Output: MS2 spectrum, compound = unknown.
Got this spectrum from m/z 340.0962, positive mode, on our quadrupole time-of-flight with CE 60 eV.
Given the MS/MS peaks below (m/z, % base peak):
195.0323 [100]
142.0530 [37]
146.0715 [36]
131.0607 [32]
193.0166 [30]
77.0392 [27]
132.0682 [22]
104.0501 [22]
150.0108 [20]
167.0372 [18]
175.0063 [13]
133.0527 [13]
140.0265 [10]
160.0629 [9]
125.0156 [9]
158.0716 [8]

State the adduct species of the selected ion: [M+H]+
If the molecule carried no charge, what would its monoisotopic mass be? 339.0887
For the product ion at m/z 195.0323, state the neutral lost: C8H7N3
Substructure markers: 77.0392 = phenyl
Give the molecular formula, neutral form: C17H14ClN5O
What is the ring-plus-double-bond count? 13
Key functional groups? lactam; aniline nitrogen; benzene ring; aryl chloride
What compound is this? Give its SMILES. O=C1NCc2c(Cl)ccc(NCc3ncnn3-c3ccccc3)c21
Can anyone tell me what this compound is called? 4-chloro-7-{[(1-phenyl-1H-1,2,4-triazol-5-yl)methyl]amino}-2,3-dihydro-1H-isoindol-1-one
